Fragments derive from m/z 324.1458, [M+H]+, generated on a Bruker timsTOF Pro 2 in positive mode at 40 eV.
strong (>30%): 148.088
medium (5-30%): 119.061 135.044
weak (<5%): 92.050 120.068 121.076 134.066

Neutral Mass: 323.1382
Precursor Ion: C17H18N5O2+
Formula: C17H17N5O2
Rdbe: 12
Groups: methoxy, tertiary amine, benzene ring, pyrimidine
Smiles: COc1ccc(-c2nc(CN3CCc4cncnc4C3)no2)cc1
Name: 5-(4-methoxyphenyl)-3-({5H,6H,7H,8H-pyrido[3,4-d]pyrimidin-7-yl}methyl)-1,2,4-oxadiazole
